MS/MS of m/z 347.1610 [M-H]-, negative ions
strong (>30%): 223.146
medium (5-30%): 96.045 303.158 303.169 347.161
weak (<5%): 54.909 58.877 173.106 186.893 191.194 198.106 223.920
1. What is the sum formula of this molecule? C18H24N2O5
2. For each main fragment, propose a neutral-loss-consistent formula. 303.169 C17H23N2O3-, 96.045 C5H6NO-
3. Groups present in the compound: carboxylic acid; amide; lactam; furan
4. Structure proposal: O=C(O)c1ccc(CNC(=O)C2CC(=O)N(C3CCCCCC3)C2)o1
5. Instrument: Bruker timsTOF Pro 2
6. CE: 20 eV
7. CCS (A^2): 192.2
